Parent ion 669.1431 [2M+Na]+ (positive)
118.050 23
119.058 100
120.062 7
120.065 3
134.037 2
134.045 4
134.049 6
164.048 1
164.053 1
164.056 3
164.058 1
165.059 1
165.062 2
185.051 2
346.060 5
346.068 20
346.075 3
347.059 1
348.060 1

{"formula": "C14H17N3O2S2", "precursor_ion": "C28H34N6NaO4S4+", "fragments": "119.058 C5H8N2Na+", "rdbe": "8", "smiles": "Cc1nc(S(=O)(=O)N2CC(C)Sc3ccccc32)cn1C", "instrument": "Bruker timsTOF Pro 2", "collision_energy": "60 eV", "ccs": "240.1"}
